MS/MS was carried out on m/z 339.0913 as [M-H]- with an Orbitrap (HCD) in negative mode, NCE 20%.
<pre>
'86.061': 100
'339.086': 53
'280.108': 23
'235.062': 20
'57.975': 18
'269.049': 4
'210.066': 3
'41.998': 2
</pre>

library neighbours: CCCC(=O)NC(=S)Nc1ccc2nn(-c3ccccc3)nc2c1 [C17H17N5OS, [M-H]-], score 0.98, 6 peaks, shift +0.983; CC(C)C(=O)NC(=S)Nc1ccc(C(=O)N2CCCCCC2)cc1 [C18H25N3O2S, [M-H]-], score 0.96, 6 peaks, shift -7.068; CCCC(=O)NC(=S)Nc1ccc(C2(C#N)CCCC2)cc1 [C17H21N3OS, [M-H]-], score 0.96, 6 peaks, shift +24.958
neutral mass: 340.0994
formula: C17H16N4O2S
fragments: 269.049 C13H9N4OS-; 210.066 C12H8N3O-; 86.061 C4H8NO-; 57.975 CNS-
smiles: c1c(NC(=S)NC(=O)CCC)cccc1-c1nc2ncccc2o1
